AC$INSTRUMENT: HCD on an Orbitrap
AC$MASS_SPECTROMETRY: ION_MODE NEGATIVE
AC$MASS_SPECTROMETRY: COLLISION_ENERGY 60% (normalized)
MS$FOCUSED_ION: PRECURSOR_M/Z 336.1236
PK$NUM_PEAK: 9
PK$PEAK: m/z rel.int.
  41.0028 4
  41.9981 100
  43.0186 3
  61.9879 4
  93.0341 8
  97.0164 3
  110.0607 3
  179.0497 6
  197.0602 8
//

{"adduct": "[M-H]-", "neutral_mass": "337.1314", "formula": "C20H19NO4", "diagnostic_ions": "41.9981 = cyanate", "smiles": "O=C(O)c1ccccc1-c1ccccc1C(=O)NC1CC2CCC1O2"}
